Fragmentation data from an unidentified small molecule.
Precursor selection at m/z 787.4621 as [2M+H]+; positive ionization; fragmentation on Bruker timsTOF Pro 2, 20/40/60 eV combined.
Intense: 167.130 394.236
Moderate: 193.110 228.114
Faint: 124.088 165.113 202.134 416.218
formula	C21H27N7O
smiles	c1(C)cc(N2CCN(C(=O)Nc3cnn(-c4cccc(C)c4)c3CC)CC2)n[nH]1
